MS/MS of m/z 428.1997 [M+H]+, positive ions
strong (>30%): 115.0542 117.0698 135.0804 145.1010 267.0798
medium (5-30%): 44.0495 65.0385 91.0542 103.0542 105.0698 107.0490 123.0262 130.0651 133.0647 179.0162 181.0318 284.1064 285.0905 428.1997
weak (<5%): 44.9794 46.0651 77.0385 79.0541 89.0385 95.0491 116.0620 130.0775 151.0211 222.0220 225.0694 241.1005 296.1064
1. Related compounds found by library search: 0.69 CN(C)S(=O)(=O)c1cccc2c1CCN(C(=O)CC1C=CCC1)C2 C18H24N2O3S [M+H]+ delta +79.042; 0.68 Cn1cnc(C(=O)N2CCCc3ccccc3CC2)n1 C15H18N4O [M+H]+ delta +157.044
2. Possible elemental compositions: C23H29N3O3S (-1.3 ppm), C23H27ClFN5 (-3.5 ppm), C20H31Cl2N5O (+4.3 ppm); 62 CHNOPSFCl formulas within 5 ppm
3. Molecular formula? C23H29N3O3S
4. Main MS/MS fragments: 267.0798 C12H15N2O3S+, 117.0698 C9H9+, 115.0542 C9H7+
5. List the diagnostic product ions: 91.0542 = benzyl/tropylium
6. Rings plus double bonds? 11
7. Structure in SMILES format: CN(C)S(=O)(=O)c1cccc2c1CCN(C(=O)NCC1(Cc3ccccc3)CC1)C2
8. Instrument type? Orbitrap ID-X, MSn scans merged into one pseudo-MS2
9. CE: stepped or merged NCE 20/30/40/60
